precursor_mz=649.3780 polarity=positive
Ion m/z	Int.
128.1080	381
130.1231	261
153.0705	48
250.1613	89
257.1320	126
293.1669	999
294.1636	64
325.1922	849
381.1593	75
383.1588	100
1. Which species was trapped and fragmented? [2M+H]+
2. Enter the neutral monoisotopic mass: 324.1849
3. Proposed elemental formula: C17H25FN2O3
4. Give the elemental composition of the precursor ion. C34H51F2N4O6+
5. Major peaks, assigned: 325.1922 C17H26FN2O3+; 153.0705 C9H10FO+; 130.1231 C7H16NO+; 128.1080 C7H14NO+
6. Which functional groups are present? methoxy, urea, benzene ring, morpholine, aryl fluoride
7. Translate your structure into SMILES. CCC1(C)CN(C(=O)NCc2ccc(F)c(COC)c2)CCO1
8. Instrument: Bruker timsTOF Pro 2
9. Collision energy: 40 eV
10. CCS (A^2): 244.9
